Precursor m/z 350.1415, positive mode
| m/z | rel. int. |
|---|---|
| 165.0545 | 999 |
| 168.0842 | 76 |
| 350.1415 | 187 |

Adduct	[M+H]+
Candidate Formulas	C19H16FN5O (+1.0 ppm), C10H19N7O7 (-1.1 ppm), C18H23NO4S (-1.6 ppm), C10H25ClFN5O3S (-2.4 ppm); 34 CHNOPSFCl formulas within 5 ppm
Formula	C18H23NO4S
Precursor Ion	C18H24NO4S+
Fragments	168.0842 C9H14NS+; 165.0545 C9H9O3+
Groups	amide; alcohol; methoxy; benzene ring; thiophene
Smiles	COc1cccc(C(=O)NCCC(CCO)c2cccs2)c1OC
Instrument	Orbitrap ID-X
Collision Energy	NCE 20
